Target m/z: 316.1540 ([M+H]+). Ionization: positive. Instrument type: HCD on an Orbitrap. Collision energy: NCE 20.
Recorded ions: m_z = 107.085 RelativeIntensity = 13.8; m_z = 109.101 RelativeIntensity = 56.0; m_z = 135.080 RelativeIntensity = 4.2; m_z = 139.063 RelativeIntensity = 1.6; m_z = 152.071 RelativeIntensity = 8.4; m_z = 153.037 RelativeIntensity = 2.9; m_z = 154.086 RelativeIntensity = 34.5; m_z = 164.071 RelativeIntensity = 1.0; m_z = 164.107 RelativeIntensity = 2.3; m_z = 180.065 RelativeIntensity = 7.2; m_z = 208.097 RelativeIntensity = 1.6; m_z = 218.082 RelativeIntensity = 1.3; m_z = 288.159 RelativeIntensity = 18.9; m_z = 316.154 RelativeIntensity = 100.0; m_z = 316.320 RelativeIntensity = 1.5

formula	C18H21NO4
smiles	CC1=C(C)CC2C(=O)N(c3ccc(OC)cc3OC)C(=O)C2C1
